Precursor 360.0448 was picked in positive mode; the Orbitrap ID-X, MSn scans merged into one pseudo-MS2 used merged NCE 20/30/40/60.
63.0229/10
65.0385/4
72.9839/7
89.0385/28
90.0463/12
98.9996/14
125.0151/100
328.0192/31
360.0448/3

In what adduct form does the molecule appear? [M+H]+. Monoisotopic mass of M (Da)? 359.0383. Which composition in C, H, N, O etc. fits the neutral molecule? C18H14ClNO3S. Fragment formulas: 328.0192 C17H11ClNO2S+; 125.0151 C7H6Cl+; 89.0385 C7H5+. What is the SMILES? c12ccccc1N=C(SCc1ccccc1Cl)C(C(=O)OC)C2=O.
